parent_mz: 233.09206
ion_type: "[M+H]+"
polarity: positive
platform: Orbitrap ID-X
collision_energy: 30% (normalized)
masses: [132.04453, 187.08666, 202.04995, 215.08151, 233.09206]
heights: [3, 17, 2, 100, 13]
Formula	C12H12N2O3
Smiles	Cn1c(CCC(=O)O)nc2ccccc2c1=O
